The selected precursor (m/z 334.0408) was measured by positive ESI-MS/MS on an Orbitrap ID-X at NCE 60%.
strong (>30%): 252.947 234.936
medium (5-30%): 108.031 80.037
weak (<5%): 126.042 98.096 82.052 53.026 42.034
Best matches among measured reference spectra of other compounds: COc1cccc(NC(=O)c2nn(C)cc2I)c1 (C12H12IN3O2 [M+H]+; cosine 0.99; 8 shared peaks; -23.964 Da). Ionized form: [M+H]+. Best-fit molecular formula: C11H16IN3O. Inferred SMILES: CC1CCCN(C(=O)c2nn(C)cc2I)C1.
